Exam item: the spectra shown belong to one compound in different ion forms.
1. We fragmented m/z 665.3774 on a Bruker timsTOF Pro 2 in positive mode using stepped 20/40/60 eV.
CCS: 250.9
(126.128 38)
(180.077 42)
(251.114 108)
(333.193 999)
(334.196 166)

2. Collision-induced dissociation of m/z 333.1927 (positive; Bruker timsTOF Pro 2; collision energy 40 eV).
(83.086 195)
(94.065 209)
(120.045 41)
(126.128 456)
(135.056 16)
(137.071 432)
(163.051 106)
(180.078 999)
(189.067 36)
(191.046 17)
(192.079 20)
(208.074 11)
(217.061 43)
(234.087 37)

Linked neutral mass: 332.1851 from 665.3774 as [2M+H]+; 332.1854 from 333.1927 as [M+H]+
Which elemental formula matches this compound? C17H24N4O3. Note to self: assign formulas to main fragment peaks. from the [M+H]+ precursor, 180.078 C8H10N3O2+; 137.071 C7H9N2O+; 126.128 C8H16N+; 94.065 C6H8N+; 83.086 C6H11+. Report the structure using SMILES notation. CN(CC(=O)Nc1cc(C(N)=O)cc(C(N)=O)c1)C1CCCCC1.
